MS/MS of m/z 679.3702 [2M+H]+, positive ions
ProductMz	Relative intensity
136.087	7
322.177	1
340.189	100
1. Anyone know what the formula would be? C17H21N7O
2. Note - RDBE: 11
3. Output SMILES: Cc1cc(C(=O)NCCc2nnc3n2CCC3)c2c(C)nn(C)c2n1
4. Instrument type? Bruker timsTOF Pro 2
5. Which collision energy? 40 eV
6. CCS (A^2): 243.4
